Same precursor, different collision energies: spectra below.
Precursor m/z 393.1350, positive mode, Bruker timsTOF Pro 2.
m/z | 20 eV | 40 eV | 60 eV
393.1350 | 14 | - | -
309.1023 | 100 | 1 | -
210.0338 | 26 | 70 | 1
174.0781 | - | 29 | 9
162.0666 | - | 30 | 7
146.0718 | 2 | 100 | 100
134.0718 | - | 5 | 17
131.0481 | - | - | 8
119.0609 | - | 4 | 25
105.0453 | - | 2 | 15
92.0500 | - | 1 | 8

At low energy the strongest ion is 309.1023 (C13H17N4O3S+), but at high energy 146.0718 (C8H8N3+) outgrows it.
adduct	[M+H]+
formula	C16H20N6O4S
smiles	COC1CC(c2nc(C)no2)N(S(=O)(=O)c2cnc3c(c2)c(C)nn3C)C1
